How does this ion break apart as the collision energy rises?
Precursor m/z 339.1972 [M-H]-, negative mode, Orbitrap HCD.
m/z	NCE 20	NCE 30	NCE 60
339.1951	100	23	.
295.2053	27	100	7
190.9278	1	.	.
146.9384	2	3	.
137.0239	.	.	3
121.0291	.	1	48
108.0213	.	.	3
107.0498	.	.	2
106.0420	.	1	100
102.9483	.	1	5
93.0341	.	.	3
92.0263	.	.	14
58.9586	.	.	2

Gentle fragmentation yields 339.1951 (C22H27O3-) as the main ion, while stronger fragmentation makes 106.0420 (C7H6O-) the main ion.
What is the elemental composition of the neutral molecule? C22H28O3
Annotation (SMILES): CCCCCCCc1ccc(CCc2cccc(O)c2C(=O)O)cc1
